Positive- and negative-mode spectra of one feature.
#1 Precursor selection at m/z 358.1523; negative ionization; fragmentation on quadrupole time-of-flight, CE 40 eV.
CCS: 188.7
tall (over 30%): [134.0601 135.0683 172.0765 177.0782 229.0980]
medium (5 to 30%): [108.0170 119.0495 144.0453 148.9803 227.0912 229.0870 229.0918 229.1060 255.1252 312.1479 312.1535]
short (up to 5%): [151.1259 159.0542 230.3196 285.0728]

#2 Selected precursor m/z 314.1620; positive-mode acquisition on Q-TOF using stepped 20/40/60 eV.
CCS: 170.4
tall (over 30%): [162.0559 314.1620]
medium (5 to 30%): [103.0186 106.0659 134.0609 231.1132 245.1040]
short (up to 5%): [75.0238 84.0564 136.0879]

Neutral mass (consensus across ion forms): 313.1541 from 358.1523 as [M+HCOO]-, 313.1547 from 314.1620 as [M+H]+
1. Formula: C16H19N5O2
2. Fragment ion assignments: from the [M+HCOO]- precursor, 229.0980 C13H13N2O2-, 177.0782 C8H9N4O-, 172.0765 C11H10NO-, 135.0683 C6H7N4-, 134.0601 C8H8NO-
3. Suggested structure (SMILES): CNC(=O)c1cccc(C(=O)N2CCCC2c2nncn2C)c1
